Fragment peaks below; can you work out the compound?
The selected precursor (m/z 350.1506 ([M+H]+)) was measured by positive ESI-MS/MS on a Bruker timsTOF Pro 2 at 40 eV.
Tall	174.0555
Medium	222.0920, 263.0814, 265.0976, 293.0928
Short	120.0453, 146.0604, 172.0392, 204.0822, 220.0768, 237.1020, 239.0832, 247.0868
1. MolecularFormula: C20H19N3O3
2. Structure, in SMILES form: O=C1CCc2cc(C(=O)Nc3cccc(C(=O)NC4CC4)c3)ccc2N1
